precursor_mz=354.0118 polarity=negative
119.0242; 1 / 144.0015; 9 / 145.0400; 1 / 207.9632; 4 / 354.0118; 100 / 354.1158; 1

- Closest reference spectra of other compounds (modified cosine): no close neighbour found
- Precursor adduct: [M-H]-
- Formula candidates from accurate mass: C10H10ClN9S2 (+0.5 ppm), C14H11ClFN3O3S (-0.8 ppm), C12H5ClF3N7O (-1.5 ppm), C12H10N3O8P (-4.2 ppm); 70 CHNOPSFCl formulas within 5 ppm
- Which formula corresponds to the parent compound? C14H11ClFN3O3S
- Looking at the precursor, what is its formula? C14H10ClFN3O3S-
- Peak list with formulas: 144.0015 C6H4ClFN-
- Proposed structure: Cc1oc(-c2ccn[nH]2)cc1S(=O)(=O)Nc1ccc(F)c(Cl)c1
- Structure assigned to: N-(3-CHLORO-4-FLUOROPHENYL)-2-METHYL-5-(1H-PYRAZOL-5-YL)FURAN-3-SULFONAMIDE
- MS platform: Orbitrap ID-X
- Collision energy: NCE 20
